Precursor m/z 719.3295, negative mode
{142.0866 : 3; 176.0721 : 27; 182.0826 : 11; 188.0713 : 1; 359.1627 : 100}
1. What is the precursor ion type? [2M-H]-
2. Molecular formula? C19H24N2O5
3. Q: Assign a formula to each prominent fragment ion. 359.1627 C19H23N2O5-; 182.0826 C9H12NO3-; 176.0721 C10H10NO2-; 142.0866 C7H12NO2-
4. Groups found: carboxylic acid, amide, lactam, benzene ring
5. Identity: 1-{2-[4-(2-oxopyrrolidin-1-yl)phenoxy]acetamido}cyclohexane-1-carboxylic acid
6. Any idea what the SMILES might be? O=C(COc1ccc(N2CCCC2=O)cc1)NC1(C(=O)O)CCCCC1
7. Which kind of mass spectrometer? Bruker timsTOF Pro 2
8. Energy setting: 20/40/60 eV combined
9. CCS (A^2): 258.0
